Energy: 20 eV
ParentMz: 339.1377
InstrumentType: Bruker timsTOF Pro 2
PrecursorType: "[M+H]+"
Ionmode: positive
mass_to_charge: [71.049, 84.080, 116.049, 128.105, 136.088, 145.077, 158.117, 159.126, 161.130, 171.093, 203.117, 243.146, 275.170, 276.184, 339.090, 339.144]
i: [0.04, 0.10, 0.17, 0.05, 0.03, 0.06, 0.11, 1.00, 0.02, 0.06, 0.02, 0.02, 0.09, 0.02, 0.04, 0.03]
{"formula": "C16H22N2O4S", "smiles": "COCC1CN(S(=O)(=O)Cc2cccc(C#N)c2)CC(C)(C)O1"}
